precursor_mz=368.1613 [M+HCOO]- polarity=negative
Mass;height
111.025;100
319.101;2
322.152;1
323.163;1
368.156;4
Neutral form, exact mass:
323.1645
Provide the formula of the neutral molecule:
C16H22FN3O3
Functional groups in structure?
amide; tertiary amine; benzene ring; piperidine; aryl fluoride
Canonical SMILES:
O=C(N)C1CCN(CC(=O)NCCOc2cccc(F)c2)CC1
Instrument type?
Bruker timsTOF Pro 2
CE:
20 eV
CCS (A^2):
186.6
